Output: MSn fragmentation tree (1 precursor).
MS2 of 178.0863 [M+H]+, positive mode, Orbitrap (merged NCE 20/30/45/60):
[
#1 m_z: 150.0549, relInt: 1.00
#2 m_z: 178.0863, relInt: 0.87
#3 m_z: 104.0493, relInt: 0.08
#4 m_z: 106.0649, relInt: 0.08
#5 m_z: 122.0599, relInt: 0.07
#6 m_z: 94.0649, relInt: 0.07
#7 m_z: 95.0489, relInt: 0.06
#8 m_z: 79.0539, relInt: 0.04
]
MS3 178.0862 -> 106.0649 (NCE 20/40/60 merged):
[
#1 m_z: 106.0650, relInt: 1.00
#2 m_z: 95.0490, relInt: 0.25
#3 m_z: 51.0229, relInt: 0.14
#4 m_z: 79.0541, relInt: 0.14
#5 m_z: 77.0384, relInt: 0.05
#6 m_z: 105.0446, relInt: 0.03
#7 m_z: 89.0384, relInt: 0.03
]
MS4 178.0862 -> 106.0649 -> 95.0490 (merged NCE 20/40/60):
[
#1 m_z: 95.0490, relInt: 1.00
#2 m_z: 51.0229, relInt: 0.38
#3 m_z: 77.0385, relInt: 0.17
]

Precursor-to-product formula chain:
C10H12NO2+ -(C3H4O2)-> C7H8N+
Give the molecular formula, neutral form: C10H11NO2. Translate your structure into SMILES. O=C(O)c1ccc2c(c1)CCCN2.
